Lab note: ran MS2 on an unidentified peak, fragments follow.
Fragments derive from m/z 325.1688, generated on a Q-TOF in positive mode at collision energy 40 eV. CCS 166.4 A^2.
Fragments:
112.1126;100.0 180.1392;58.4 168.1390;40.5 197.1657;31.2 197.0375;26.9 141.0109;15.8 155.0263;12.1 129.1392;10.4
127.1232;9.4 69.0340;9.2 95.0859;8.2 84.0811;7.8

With [M+H]+ as the ion type, we get M = 325.1688 - 1.0073 = 324.1615.
Mass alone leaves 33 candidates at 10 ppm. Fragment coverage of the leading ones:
C12H22F2N4O4 +1.9 ppm, 96%
C17H25ClN2O2 +3.3 ppm, 100%
C16H25N2O3P +3.8 ppm, 100%
Peak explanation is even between C17H25ClN2O2 and C16H25N2O3P. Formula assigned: C17H25ClN2O2 (+3.3 ppm, RDBE 6).
Taking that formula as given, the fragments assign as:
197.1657 C11H21N2O+, loss of C6H5ClO
197.0375 C10H10ClO2+, loss of C7H16N2
180.1392 C11H18NO+, loss of C6H8ClNO
168.1390 C10H18NO+, loss of C7H8ClNO
112.1126 C7H14N+, loss of C10H12ClNO2
Verdict: CC(N)C1CCCN(C(=O)CCCOc2ccccc2Cl)C1 (formula C17H25ClN2O2).
